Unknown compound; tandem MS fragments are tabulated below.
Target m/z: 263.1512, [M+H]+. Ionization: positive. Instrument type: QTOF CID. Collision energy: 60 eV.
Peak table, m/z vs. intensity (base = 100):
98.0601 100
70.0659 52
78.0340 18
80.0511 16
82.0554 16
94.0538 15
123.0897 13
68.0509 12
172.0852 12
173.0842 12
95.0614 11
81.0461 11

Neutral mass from [M+H]+: 263.1512 - 1.0073 = 262.1439 Da.
Against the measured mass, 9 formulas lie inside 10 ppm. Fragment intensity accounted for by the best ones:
C10H19FN4O3 -0.7 ppm, 84%
C11H23N2O3P -2.7 ppm, 88%
C13H18N4O2 +3.6 ppm, 95%
C8H19ClN8 +6.9 ppm, 84%
C10H22N4O2S -9.2 ppm, 84%
Since C13H18N4O2 explains more fragment intensity than any rival, it was chosen (+3.6 ppm, RDBE 7).
Sub-formulas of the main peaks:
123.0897 C7H11N2+, loss of C6H8N2O2
98.0601 C5H8NO+, loss of C8H11N3O
94.0538 C5H6N2+, loss of C8H13N2O2
80.0511 C5H6N+, loss of C8H13N3O2
78.0340 C5H4N+, loss of C8H15N3O2
70.0659 C4H8N+, loss of C9H11N3O2; pyrrolinium (proline/pyrrolidine immonium)
68.0509 C4H6N+, loss of C9H13N3O2
Correct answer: CN(C)c1ncccc1NC(=O)CN1CCCC1=O with formula C13H18N4O2
